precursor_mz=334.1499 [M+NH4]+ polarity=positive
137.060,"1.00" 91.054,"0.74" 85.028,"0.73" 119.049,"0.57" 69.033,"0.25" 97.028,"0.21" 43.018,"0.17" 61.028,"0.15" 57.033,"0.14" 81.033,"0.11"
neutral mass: 316.1158
candidate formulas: C10H16F4N4O3 (+0.7 ppm), C10H25ClN4OS2 (+0.8 ppm), C14H20O8 (+0.8 ppm), C14H19F2N2O2P (+2.7 ppm); 23 CHNOPSFCl formulas within 5 ppm
formula: C14H20O8
fragments: 137.060 C8H9O2+, 119.049 C8H7O+, 97.028 C5H5O2+, 91.054 C7H7+, 85.028 C4H5O2+, 69.033 C4H5O+, 61.028 C2H5O2+, 43.018 C2H3O+
rdbe: 5
np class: Shikimates and Phenylpropanoids > Phenylethanoids (C6-C2)
name: 2-Hydroxy-4-(2-hydroxyethyl)phenyl-beta-D-glucopyranoside
smiles: Oc1cc(CCO)ccc1OC1OC(CO)C(O)C(O)C1O
reported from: Olea europaea
instrument: Orbitrap ID-X
collision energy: NCE 60%
